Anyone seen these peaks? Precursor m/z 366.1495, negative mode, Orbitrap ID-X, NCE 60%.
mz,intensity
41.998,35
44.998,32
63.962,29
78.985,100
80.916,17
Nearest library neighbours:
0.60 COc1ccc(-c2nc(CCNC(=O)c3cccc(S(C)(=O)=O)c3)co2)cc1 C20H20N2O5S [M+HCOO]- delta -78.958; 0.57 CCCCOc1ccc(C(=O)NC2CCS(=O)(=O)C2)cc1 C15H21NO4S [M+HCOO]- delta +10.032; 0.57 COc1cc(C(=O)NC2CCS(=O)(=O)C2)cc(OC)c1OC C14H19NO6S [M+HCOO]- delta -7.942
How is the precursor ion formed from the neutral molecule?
[M-H]-
From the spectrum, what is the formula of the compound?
C17H25N3O4S
Any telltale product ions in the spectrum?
41.998 = cyanate
How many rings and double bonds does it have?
7
Structure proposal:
C1(C(=O)NCC(C)C)CCN(C(=O)c2ccc(S(C)(=O)=O)nc2)CC1
